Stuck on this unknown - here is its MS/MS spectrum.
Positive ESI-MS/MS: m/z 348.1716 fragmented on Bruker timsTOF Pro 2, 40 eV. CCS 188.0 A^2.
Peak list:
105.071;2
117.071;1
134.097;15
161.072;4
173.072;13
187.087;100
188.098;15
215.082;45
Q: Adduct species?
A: [M+H]+
Q: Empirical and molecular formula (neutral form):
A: C21H21N3O2
Q: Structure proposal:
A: O=C(CCCc1nc2ccccc2c(=O)[nH]1)N1CCc2ccccc2C1
